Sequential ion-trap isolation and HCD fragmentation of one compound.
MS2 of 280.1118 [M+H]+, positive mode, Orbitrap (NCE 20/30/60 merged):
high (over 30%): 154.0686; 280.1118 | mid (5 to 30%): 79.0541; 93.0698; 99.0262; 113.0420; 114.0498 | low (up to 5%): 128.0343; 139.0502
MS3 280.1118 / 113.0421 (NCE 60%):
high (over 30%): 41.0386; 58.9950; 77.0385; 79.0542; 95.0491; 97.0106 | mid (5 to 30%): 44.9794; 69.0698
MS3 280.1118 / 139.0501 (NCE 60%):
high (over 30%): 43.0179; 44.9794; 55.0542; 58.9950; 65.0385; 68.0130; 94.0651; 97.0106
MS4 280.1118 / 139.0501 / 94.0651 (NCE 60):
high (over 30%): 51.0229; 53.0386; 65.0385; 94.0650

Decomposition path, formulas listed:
C13H18N3O2S+, minus C7H11NS gives C6H7N2O2+
Question: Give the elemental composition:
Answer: C13H17N3O2S
Question: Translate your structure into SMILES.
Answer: c1nc(C(=O)NCc2nc(C(C)(C)C)cs2)c(C)o1
